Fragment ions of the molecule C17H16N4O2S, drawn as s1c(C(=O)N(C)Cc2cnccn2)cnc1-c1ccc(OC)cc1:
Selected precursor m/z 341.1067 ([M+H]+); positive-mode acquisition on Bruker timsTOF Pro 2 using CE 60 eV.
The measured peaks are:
66.0345 / 0.068 | 77.0390 / 0.051 = C6H5+ | 93.0452 / 0.483 = C5H5N2+ | 95.0609 / 0.056 = C5H7N2+ | 103.0419 / 0.102 | 104.0493 / 0.055 | 108.0557 / 0.029 = C5H6N3+ | 133.0527 / 1.000 |
135.9985 / 0.028 | 146.0613 / 0.086 | 147.0142 / 0.041 = C8H5NS+ | 149.0299 / 0.412 = C8H7NS+ | 151.0231 / 0.101 | 163.0218 / 0.058 | 164.0291 / 0.037 | 175.0093 / 0.072 |
177.0247 / 0.205 | 190.0325 / 0.488 = C10H8NOS+ | 192.0294 / 0.033 | 192.0477 / 0.083 = C10H10NOS+
